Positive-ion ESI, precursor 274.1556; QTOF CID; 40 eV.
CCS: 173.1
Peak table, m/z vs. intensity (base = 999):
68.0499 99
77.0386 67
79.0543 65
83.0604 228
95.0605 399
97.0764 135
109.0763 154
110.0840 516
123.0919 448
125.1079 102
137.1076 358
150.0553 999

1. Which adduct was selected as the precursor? [M+H]+
2. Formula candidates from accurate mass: C15H19N3O2 (+2.2 ppm), C12H23ClF3N (+4.4 ppm), C10H19F4N3O (+7.0 ppm); 12 CHNOPSFCl formulas within 10 ppm
3. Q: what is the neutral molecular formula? C15H19N3O2
4. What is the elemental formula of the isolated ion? C15H20N3O2+
5. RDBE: 8
6. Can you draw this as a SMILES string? CC(C)c1nn(C)cc1CNc1ccc(C(=O)O)cc1
7. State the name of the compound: 4-({[1-methyl-3-(propan-2-yl)-1H-pyrazol-4-yl]methyl}amino)benzoic acid
